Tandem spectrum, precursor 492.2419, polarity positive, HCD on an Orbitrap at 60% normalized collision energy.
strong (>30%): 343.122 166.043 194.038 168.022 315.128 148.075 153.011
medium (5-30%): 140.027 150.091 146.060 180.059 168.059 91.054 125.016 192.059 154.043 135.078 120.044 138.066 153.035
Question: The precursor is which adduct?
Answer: [M+H]+
Question: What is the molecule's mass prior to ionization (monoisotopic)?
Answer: 491.2355
Question: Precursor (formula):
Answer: C27H34N5O2S+
Question: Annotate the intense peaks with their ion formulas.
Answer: 343.122 C17H19N4O2S+, 315.128 C16H19N4OS+, 194.038 C8H8N3OS+, 168.022 C6H6N3OS+, 166.043 C7H8N3S+
Question: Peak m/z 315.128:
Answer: C16H19N4OS+
Question: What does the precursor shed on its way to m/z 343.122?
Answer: C10H15N
Question: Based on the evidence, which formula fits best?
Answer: C27H33N5O2S
Question: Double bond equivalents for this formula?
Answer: 14
Question: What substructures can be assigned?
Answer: amide; methoxy; aniline nitrogen; thioether; benzene ring; piperazine; pyrimidine
Question: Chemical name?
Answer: 2-({6-[4-(2-METHOXYPHENYL)PIPERAZIN-1-YL]PYRIMIDIN-4-YL}SULFANYL)-N-(4-PHENYLBUTAN-2-YL)ACETAMIDE
Question: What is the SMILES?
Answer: COc1ccccc1N1CCN(c2cc(SCC(=O)NC(C)CCc3ccccc3)ncn2)CC1
